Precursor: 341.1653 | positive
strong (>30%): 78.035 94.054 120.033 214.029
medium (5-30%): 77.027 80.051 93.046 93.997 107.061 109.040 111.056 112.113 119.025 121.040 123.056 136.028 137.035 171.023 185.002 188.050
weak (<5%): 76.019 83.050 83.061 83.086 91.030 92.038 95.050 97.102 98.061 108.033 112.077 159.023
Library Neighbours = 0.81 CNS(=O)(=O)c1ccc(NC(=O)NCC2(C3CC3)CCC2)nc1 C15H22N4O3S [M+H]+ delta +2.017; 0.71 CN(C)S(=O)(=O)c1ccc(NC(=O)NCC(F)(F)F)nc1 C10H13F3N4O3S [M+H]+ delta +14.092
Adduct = [M+H]+
Neutral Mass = 340.1569
Formula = C15H24N4O3S
Fragments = 120.033 C6H4N2O+, 94.054 C5H6N2+, 78.035 C5H4N+
Smiles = CNS(=O)(=O)c1ccc(NC(=O)N2CC(C)(C)C2C(C)C)nc1
Instrument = Bruker timsTOF Pro 2
Collision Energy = 60 eV
